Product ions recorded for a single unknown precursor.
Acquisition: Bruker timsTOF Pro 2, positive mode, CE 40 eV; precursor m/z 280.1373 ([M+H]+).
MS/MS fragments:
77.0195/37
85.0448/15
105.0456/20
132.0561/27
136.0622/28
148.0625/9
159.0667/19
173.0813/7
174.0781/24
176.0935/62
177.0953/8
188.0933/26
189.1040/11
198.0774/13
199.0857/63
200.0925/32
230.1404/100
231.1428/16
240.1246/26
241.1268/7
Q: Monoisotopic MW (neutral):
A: 279.1296
Q: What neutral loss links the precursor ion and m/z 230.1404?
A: CF2
Q: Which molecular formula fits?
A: C13H15F2N5
Q: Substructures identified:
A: aniline nitrogen, imidazole, pyrimidine
Q: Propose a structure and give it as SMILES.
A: C1CC1n1cnc2c(NCC3(C)CC3(F)F)ncnc21
